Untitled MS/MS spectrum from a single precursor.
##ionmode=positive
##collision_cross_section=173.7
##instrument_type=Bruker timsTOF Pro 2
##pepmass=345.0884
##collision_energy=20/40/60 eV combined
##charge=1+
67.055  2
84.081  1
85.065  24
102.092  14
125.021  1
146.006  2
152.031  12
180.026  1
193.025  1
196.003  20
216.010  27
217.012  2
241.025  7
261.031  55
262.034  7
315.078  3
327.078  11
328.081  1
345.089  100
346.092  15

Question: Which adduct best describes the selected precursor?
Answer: [M+H]+
Question: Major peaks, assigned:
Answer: 327.078 C15H14F3N2OS+; 261.031 C10H8F3N2OS+; 241.025 C10H7F2N2OS+; 216.010 C9H5F3NS+; 102.092 C5H12NO+; 85.065 C5H9O+
Question: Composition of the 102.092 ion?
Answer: C5H12NO+
Question: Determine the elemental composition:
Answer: C15H15F3N2O2S
Question: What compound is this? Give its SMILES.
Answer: N#Cc1ccc(SCC(=O)NC2CCOCC2)cc1C(F)(F)F
